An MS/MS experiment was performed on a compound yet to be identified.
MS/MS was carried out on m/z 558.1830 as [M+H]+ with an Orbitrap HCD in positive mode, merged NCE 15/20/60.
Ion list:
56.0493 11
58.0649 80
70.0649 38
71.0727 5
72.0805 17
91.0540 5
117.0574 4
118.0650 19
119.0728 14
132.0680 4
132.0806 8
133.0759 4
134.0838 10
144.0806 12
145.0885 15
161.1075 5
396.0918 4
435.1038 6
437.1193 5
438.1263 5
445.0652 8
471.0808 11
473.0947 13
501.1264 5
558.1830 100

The [M+H]+ assignment implies a neutral mass of 558.1830 - 1.0073 = 557.1757 Da.
Formula: C29H28ClN7OS, -1.3 ppm, RDBE 19 (one of 273 candidates at 5 ppm).
Explained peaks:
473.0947 C24H18ClN6OS+, loss of C5H11N
145.0885 C10H11N+, loss of C19H18ClN6OS
144.0806 C10H10N+, loss of C19H19ClN6OS
119.0728 C8H9N+, loss of C21H20ClN6OS
118.0650 C8H8N+, loss of C21H21ClN6OS
72.0805 C4H10N+, loss of C25H19ClN6OS
70.0649 C4H8N+, loss of C25H21ClN6OS
58.0649 C3H8N+, loss of C26H21ClN6OS
56.0493 C3H6N+, loss of C26H23ClN6OS
Product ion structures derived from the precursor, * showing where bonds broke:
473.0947 *N(*)c1ccc(Nc2ncc3cc(-c4ccc(-c5cncs5)cc4Cl)c(=O)n(CC)c3n2)cc1
Classification: Diazinanes / Piperazines
Assigned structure CCn1c(=O)c(-c2ccc(-c3cncs3)cc2Cl)cc2cnc(Nc3ccc(N4CCN(C)CC4)cc3)nc21; molecular formula C29H28ClN7OS.
